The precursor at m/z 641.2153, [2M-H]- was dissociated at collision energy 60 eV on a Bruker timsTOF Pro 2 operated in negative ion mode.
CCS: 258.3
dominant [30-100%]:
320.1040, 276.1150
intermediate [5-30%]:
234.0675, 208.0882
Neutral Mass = 321.1113
Formula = C18H15N3O3
Precursor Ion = C36H29N6O6-
Smiles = O=C(O)C1CC1C(=O)Nc1cccc(-c2nc3ccccc3[nH]2)c1
